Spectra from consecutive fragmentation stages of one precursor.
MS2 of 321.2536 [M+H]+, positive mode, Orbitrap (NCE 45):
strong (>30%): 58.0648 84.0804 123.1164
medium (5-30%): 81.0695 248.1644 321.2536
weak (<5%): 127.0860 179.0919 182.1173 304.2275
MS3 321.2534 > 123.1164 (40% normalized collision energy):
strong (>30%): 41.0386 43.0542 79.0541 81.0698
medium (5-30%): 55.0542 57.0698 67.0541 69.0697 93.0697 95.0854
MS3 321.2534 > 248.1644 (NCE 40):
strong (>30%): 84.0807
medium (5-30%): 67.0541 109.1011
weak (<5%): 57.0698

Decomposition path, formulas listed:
C19H33N2O2+ -(C10H18N2O2)-> C9H15+
C19H33N2O2+ -(C4H11N)-> C15H22NO2+
Based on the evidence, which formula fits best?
C19H32N2O2
What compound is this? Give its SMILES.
CC1(C)CC(NC(=O)C2CC3CCCC(C2)C3=O)CC(C)(C)N1
